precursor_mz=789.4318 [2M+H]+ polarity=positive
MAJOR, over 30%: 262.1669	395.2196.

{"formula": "C21H26N6O2", "fragments": "395.2196 C21H27N6O2+; 262.1669 C13H20N5O+", "rdbe": "12", "smiles": "Cc1cccc(NC(=O)N2CCN(Cc3cc(-c4cnn(C)c4C)no3)CC2)c1", "instrument": "Bruker timsTOF Pro 2", "collision_energy": "20 eV", "ccs": "277.2"}
